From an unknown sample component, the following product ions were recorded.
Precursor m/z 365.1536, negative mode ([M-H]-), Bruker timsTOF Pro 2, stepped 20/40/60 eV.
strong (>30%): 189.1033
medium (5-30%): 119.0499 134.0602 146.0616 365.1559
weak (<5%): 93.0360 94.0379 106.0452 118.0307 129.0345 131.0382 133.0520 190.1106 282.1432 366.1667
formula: C16H20F2N6O2
smiles: O=C(Cn1cnnn1)N1CCN(Cc2ccc(OCC(F)F)cc2)CC1
